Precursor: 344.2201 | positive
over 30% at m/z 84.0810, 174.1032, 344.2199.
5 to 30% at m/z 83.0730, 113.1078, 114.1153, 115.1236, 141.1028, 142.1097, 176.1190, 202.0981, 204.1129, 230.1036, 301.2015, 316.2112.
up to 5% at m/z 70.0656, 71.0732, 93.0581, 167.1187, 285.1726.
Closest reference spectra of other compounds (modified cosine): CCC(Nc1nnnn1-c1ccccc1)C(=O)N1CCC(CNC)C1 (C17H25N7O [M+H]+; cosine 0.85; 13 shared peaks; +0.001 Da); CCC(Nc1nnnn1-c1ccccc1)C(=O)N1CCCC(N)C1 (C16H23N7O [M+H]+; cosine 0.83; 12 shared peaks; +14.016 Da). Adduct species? [M+H]+. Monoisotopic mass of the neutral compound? 343.2121. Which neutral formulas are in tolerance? C17H25N7O (+2.2 ppm), C21H29NO3 (-5.6 ppm), C12H25F4N7 (+6.0 ppm); 23 CHNOPSFCl formulas within 10 ppm. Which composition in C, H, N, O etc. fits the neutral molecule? C17H25N7O. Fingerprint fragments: 84.0810 = tetrahydropyridinium (piperidine type). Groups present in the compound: amide; secondary amine; benzene ring; piperidine. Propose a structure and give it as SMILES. CCC(Nc1nnnn1-c1ccccc1)C(=O)N1CCCC(NC)C1. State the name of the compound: 1-[3-(methylamino)piperidin-1-yl]-2-[(1-phenyl-1H-1,2,3,4-tetrazol-5-yl)amino]butan-1-one. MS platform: Bruker timsTOF Pro 2. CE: 20 eV. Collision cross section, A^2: 181.0.
